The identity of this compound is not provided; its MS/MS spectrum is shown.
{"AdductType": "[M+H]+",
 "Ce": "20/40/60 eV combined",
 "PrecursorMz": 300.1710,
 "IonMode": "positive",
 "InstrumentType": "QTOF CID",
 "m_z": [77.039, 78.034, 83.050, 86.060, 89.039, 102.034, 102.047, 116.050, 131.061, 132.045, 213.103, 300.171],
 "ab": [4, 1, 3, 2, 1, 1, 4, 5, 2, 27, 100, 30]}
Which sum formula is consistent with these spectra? C17H21N3O2. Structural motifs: tertiary amine, benzene ring, morpholine. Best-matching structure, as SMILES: CC=C(C)c1nc(-c2cccc(CN3CCOCC3)c2)no1.
